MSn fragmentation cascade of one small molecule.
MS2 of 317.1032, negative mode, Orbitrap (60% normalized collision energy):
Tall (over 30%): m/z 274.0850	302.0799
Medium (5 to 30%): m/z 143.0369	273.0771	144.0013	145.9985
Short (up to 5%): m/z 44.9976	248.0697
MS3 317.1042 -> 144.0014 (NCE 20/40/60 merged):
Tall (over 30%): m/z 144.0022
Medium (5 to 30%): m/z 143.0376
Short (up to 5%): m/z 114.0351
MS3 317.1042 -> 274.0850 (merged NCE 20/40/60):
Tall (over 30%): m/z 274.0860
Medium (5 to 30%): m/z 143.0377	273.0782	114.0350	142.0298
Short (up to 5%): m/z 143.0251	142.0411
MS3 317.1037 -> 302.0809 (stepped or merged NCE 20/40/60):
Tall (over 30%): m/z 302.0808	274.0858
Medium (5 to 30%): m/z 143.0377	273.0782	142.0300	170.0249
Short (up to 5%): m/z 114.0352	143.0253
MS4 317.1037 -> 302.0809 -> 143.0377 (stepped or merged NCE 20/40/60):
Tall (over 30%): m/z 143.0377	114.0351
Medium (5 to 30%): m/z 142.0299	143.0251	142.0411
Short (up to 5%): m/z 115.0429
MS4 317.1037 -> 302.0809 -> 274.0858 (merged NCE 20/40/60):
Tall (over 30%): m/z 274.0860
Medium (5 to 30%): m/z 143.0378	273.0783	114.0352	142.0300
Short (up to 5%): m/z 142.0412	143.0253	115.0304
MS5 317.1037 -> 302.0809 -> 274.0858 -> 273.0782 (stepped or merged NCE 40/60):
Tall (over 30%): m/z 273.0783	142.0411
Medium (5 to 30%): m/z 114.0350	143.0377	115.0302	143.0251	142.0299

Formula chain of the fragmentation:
C18H13N4O2- -(C2H3O)-> C16H10N4O-
C18H13N4O2- -(CH3)-> C17H10N4O2- -(CO)-> C16H10N4O- -(H)-> C16H9N4O-
ADDUCT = [M-H]-
FORMULA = C18H14N4O2
SMILES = COc1cccc(-c2cc(=O)n3[nH]c(-c4ccccc4)nc3n2)c1
